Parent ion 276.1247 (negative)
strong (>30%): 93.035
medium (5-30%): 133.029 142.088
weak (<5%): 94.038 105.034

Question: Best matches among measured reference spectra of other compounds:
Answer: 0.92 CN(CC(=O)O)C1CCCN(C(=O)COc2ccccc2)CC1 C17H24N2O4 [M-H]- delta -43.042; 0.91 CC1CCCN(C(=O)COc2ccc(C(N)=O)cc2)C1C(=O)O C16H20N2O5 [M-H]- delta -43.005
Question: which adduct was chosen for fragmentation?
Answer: [M-H]-
Question: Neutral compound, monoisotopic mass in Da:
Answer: 277.1314
Question: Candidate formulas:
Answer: C8H19N7O2S (-0.4 ppm), C15H19NO4 (+2.1 ppm), C12H20FNO5 (-2.1 ppm), C13H24FNS2 (-5.2 ppm); 15 CHNOPSFCl formulas within 10 ppm
Question: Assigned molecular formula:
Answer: C15H19NO4
Question: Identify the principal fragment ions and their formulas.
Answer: 142.088 C7H12NO2-, 133.029 C8H5O2-, 93.035 C6H5O-
Question: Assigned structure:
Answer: c1ccccc1OCC(=O)N1CCCC(C)C1C(=O)O
Question: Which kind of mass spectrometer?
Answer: Bruker timsTOF Pro 2
Question: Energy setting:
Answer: 40 eV
